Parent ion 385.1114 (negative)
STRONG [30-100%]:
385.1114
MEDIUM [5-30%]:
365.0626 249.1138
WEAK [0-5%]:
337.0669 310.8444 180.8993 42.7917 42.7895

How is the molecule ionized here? [M-H]-. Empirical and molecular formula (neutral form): C22H18N4OS. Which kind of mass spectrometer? Orbitrap ID-X. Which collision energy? NCE 20.
